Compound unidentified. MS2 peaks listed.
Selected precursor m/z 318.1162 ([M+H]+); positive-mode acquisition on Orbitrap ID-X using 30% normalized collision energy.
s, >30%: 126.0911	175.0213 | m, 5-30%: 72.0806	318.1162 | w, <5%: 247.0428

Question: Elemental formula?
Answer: C17H19NO3S
Question: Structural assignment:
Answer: O=C(CCS(=O)(=O)c1ccc2ccccc2c1)N1CCCC1
